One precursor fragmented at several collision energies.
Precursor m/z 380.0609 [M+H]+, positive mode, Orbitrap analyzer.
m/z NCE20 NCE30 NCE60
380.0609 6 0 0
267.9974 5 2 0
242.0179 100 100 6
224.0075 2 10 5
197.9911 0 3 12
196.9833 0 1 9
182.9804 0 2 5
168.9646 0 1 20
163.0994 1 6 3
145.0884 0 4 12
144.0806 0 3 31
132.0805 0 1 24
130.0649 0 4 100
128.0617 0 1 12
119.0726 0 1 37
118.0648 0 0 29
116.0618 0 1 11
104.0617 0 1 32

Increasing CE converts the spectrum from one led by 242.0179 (C10H13BrNO+) to one led by 130.0649 (C9H8N+).
1. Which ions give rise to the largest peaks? 242.0179 C10H13BrNO+; 197.9911 C8H9BrN+; 168.9646 C7H6Br+; 145.0884 C10H11N+; 144.0806 C10H10N+; 132.0805 C9H10N+; 130.0649 C9H8N+; 128.0617 C10H8+
2. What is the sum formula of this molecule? C16H18BrN3O3
3. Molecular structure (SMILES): Cc1cc(CNC(=O)N2CCOC(c3ccccc3Br)C2)on1
